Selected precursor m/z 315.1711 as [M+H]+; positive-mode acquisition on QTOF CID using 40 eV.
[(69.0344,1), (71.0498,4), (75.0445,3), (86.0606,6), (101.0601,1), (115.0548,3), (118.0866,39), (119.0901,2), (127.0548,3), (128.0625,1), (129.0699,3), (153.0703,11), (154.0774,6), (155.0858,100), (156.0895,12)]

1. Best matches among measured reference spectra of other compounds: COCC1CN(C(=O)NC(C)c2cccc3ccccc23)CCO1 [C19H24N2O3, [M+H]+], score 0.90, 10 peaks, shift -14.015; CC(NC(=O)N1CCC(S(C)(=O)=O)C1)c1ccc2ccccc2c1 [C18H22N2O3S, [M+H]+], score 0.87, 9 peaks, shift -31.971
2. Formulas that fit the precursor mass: C18H22N2O3 (+2.5 ppm), C17H27ClO3 (-3.3 ppm), C13H22F4N2O2 (+6.6 ppm), C12H27ClN2O5 (+9.5 ppm); 35 CHNOPSFCl formulas within 10 ppm
3. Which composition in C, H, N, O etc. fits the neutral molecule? C18H22N2O3
4. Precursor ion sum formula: C18H23N2O3+
5. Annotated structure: COC1COCC1NC(=O)NC(C)c1cccc2ccccc12
